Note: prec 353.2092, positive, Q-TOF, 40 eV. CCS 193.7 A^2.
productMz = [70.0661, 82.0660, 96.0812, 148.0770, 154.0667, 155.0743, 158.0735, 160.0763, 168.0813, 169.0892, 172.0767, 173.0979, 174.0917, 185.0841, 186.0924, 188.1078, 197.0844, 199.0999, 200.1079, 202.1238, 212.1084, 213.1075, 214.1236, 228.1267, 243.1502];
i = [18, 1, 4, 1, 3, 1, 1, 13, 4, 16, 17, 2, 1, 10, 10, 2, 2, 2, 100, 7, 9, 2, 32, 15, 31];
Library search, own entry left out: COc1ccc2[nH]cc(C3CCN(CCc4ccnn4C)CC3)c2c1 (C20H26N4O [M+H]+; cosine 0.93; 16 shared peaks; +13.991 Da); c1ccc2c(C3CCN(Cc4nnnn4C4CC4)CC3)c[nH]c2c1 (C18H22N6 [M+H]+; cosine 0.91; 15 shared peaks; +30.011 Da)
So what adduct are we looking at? [M+H]+
Candidate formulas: C19H24N6O (+2.2 ppm), C23H28O3 (-5.5 ppm), C17H34Cl2N2O (-8.2 ppm); 36 CHNOPSFCl formulas within 10 ppm
Predicted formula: C19H24N6O
What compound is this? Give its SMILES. COc1ccc2[nH]cc(C3CCN(Cc4nnnn4C4CC4)CC3)c2c1
Compound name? 3-{1-[(1-cyclopropyl-1H-1,2,3,4-tetrazol-5-yl)methyl]piperidin-4-yl}-5-methoxy-1H-indole
